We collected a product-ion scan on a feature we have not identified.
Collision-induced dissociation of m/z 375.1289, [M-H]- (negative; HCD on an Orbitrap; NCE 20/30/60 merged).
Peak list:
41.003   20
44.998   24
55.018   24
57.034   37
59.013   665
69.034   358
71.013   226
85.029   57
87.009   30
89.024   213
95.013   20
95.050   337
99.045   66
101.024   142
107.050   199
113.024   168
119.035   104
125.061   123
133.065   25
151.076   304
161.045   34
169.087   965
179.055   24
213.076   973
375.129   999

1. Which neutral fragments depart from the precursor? C6H10O5 (an anhydrohexose) to 213.076
2. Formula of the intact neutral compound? C16H24O10
3. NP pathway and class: Terpenoids / Monoterpenoids / Iridoids monoterpenoids
4. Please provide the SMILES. CC1C(O)CC2C(C(=O)O)=COC(OC3OC(CO)C(O)C(O)C3O)C21
5. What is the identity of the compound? 8-Epiloganic acid
6. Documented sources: Strychnos lucida, Strychnos nux-vomica, Strychnos axillaris, Cistanche tubulosa and others
